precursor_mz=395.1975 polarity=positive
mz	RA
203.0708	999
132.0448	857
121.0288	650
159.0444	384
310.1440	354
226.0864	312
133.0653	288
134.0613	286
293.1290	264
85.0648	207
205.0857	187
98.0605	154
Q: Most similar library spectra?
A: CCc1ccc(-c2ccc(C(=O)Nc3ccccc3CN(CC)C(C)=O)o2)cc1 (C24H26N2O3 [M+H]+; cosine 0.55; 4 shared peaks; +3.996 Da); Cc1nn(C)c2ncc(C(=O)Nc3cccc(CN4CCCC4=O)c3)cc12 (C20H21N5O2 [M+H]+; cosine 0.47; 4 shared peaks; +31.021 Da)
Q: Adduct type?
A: [M+H]+
Q: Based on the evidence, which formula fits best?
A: C23H26N2O4
Q: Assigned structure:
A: O=C(Nc1cccc(CN2CCCC2=O)c1)c1ccc(OCC2CCCO2)cc1
Q: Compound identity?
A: 4-[(oxolan-2-yl)methoxy]-N-{3-[(2-oxopyrrolidin-1-yl)methyl]phenyl}benzamide
Q: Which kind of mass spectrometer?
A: Bruker timsTOF Pro 2
Q: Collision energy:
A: 40 eV
Q: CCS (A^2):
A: 204.5
